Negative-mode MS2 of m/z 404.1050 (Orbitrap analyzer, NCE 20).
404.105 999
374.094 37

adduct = [M-H]-
candidate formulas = C15H22ClFN5O3P (-2.5 ppm), C19H17F2N3O5 (-3.3 ppm), C17H20ClN7OS (-3.9 ppm); 89 CHNOPSFCl formulas within 5 ppm
formula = C19H17F2N3O5
fragments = 374.094 C18H14F2N3O4-
class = Pyridines and derivatives / Pyridinecarboxylic acids and derivatives
smiles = CC1COC2Cn3cc(C(=O)NCc4ccc(F)cc4F)c(=O)c(O)c3C(=O)N12
name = Cabotegravir
